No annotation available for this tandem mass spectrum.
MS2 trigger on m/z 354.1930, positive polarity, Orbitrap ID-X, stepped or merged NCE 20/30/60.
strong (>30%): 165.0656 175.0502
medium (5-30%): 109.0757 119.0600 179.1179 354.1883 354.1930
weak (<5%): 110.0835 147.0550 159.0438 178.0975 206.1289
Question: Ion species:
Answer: [M+H]+
Question: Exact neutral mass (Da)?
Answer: 353.1852
Question: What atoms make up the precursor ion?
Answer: C19H24N5O2+
Question: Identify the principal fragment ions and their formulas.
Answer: 175.0502 C9H7N2O2+, 147.0550 C8H7N2O+, 119.0600 C7H7N2+, 109.0757 C6H9N2+
Question: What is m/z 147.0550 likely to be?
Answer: C8H7N2O+
Question: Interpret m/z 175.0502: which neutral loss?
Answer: C10H17N3
Question: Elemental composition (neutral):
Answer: C19H23N5O2
Question: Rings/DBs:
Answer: 11
Question: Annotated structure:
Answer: CCn1cc(C2CCN(C(=O)c3ccc4[nH]c(=O)n(C)c4c3)CC2)cn1
